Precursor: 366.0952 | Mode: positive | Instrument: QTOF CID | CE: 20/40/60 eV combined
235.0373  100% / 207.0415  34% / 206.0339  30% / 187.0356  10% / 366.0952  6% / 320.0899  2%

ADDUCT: [M+H]+
FORMULA: C18H14F3NO4
GROUPS: carboxylic acid, amide, benzene ring, morpholine, aryl fluoride
SMILES: O=C(O)C1CN(C(=O)c2ccc(-c3cc(F)c(F)c(F)c3)cc2)CCO1
